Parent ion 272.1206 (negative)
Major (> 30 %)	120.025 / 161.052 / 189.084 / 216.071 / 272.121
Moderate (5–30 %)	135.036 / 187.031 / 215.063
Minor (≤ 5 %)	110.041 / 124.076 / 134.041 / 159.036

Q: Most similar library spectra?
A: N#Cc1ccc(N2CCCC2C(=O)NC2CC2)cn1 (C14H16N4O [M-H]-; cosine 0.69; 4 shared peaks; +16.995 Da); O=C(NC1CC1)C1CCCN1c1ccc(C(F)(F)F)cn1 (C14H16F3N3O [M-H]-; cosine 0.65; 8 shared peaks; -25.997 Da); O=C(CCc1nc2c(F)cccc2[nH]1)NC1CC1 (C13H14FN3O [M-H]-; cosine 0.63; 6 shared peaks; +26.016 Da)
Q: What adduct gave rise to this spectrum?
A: [M-H]-
Q: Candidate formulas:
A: C15H16FN3O (+0.5 ppm), C17H20ClN (-2.0 ppm), C13H21FNO2P (-5.6 ppm), C8H13F2N9 (+6.1 ppm), C10H22F2NO3P (-9.7 ppm); 16 CHNOPSFCl formulas within 10 ppm
Q: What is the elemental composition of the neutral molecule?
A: C15H16FN3O
Q: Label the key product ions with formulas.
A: 189.084 C11H10FN2-; 161.052 C9H6FN2-; 120.025 C7H3FN-
Q: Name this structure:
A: 1-(2-cyano-4-fluorophenyl)-N-cyclopropylpyrrolidine-2-carboxamide
Q: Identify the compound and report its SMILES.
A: N#Cc1cc(F)ccc1N1CCCC1C(=O)NC1CC1
Q: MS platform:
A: Bruker timsTOF Pro 2
Q: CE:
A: stepped 20/40/60 eV
Q: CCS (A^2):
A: 162.9
